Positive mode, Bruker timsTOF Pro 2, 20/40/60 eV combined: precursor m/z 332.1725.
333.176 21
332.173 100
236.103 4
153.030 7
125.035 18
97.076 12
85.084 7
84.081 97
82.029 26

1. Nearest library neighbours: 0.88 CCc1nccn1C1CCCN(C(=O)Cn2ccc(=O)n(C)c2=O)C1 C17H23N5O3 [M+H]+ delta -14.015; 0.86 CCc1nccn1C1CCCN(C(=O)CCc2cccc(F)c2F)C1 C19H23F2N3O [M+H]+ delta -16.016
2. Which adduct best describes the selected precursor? [M+H]+
3. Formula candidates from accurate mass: C16H21N5O3 (+2.4 ppm), C15H26ClN3O3 (-3.2 ppm), C11H22ClN9O (+5.0 ppm), C12H27ClFN3O4 (-6.6 ppm); 36 CHNOPSFCl formulas within 10 ppm
4. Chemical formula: C16H21N5O3
5. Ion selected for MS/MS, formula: C16H22N5O3+
6. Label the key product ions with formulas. 236.103 C11H14N3O3+; 153.030 C6H5N2O3+; 125.035 C5H5N2O2+; 97.076 C5H9N2+; 84.081 C5H10N+; 82.029 C4H4NO+
7. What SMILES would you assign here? CCc1nccn1C1CCCN(C(=O)Cn2ccc(=O)[nH]c2=O)C1
